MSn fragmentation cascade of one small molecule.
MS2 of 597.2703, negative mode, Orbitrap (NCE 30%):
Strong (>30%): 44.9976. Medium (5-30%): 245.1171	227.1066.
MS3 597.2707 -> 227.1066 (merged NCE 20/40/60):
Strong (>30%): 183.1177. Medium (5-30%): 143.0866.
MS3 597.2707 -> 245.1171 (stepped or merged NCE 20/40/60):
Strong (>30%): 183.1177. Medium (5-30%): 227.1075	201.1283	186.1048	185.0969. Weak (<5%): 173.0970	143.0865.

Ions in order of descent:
C33H41O10- -(C18H26O8)-> C15H15O2-
C33H41O10- -(C18H24O7)-> C15H17O3-
- Give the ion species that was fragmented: [M+HCOO]-
- Which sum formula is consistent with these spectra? C32H40O8
- What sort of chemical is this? Lipids and lipid-like molecules > Prenol lipids
- Which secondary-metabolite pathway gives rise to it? Terpenoids / Sesquiterpenoids / Cycloeudesmane sesquiterpenoids
- Predicted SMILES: C=C1C(=O)OC2C1CCC(C)(O)C13C=CC(C)(C21)C1(C3)C(=O)OC2C3C(C)=CCC3C(C)(O)CC(OC(C)=O)C21
- Compound: Handelin
